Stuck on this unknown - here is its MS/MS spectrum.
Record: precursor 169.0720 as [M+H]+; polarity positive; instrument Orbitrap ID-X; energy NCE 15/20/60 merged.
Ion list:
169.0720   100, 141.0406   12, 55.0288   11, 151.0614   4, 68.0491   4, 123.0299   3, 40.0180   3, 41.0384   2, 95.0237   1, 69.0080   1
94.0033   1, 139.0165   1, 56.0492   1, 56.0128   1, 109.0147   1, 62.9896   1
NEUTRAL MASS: 168.0647
PRECURSOR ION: C6H9N4O2+
FORMULA: C6H8N4O2
RDBE: 5
SMILES: C12=NCCCN1NC(C(=O)O)=N2
